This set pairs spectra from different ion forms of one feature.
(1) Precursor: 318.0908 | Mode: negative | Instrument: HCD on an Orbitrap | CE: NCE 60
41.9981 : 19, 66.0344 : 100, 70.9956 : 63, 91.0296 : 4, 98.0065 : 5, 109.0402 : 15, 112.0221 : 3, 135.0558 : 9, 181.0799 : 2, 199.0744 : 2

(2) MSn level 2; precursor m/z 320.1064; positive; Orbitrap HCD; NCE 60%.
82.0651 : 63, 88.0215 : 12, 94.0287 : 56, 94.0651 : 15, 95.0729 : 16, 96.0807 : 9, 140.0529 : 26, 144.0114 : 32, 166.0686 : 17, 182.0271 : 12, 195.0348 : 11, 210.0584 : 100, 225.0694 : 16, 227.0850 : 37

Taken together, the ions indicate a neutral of 319.0981 from 318.0908 as [M-H]-, 319.0991 from 320.1064 as [M+H]+.
- Which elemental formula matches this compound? C15H17N3O3S
- Determine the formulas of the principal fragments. from the [M-H]- precursor, 135.0558 C7H7N2O-; 109.0402 C5H5N2O-; 98.0065 C4H4NS-; 66.0344 C4H4N-; 41.9981 CNO-
- Structure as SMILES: Cc1nc(C2CCN(C(=O)c3ccc[nH]3)CC2)sc1C(=O)O
- Title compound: 4-methyl-2-[1-(1H-pyrrole-2-carbonyl)piperidin-4-yl]-1,3-thiazole-5-carboxylic acid
